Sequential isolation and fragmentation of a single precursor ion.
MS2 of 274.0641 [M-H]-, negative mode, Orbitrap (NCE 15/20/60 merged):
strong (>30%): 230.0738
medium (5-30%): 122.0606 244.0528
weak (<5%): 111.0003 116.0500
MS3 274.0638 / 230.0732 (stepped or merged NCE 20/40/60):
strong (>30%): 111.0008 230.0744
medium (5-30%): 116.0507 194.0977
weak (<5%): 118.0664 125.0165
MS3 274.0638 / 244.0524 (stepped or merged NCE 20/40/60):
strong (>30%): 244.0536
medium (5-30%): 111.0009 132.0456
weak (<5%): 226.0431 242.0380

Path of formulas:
C15H13ClNO2-, minus CO2 gives C14H13ClN-
C15H13ClNO2-, minus CH2O gives C14H11ClNO-
{"formula": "C15H14ClNO2", "smiles": "Cc1ccccc1NC(C(=O)O)c1ccc(Cl)cc1"}
